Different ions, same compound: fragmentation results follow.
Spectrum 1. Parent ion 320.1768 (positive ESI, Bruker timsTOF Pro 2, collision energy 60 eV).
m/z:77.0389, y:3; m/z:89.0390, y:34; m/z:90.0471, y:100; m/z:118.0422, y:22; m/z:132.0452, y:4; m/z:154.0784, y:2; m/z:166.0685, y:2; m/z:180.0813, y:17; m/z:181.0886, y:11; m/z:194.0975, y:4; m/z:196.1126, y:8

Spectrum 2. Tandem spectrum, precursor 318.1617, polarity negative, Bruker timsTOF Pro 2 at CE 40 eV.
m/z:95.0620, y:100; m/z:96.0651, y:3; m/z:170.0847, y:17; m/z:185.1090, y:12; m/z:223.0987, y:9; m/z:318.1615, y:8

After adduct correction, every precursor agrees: 319.1695 from 320.1768 as [M+H]+, 319.1690 from 318.1617 as [M-H]-.
- What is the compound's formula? C20H21N3O
- Peak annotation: from the [M-H]- precursor, 223.0987 C15H13NO-; 185.1090 C12H13N2-; 170.0847 C11H10N2-; 95.0620 C5H7N2-
- Elucidated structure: c1(C(=O)Nc2cccc(C)c2)ccc(Cn2nc(C)cc2C)cc1
